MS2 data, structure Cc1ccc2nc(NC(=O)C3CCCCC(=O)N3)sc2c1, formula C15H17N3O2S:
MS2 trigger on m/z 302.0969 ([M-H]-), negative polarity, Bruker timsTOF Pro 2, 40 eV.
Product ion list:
136.023  11 <C7H6NS-> / 162.025  8 <C8H6N2S-> / 163.033  100 <C8H7N2S-> / 302.097  3 <C15H16N3O2S->
